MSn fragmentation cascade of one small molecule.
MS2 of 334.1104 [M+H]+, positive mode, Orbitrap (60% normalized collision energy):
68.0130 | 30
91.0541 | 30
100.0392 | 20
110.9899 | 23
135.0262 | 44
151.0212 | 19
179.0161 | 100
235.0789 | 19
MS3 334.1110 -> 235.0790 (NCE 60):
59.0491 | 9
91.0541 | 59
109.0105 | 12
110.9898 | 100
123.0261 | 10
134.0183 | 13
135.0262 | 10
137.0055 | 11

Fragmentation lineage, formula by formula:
C17H20NO4S+ -(C4H5NO2)-> C13H15O2S+
Formula: C17H19NO4S
Smiles: COC(=O)C1=C(N)OC2=C(C(=O)CC(C)(C)C2)C1c1cccs1
